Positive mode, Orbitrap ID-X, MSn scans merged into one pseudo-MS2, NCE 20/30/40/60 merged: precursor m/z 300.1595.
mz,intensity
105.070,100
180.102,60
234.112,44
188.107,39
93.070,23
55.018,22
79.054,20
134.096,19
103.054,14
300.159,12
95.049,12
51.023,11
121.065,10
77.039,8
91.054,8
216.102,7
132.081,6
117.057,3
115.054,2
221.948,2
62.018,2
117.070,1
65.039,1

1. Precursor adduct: [M+H]+
2. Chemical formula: C18H21NO3
3. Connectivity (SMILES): O=C(O)CN(CCc1ccccc1)C(=O)C1CC2C=CC1C2
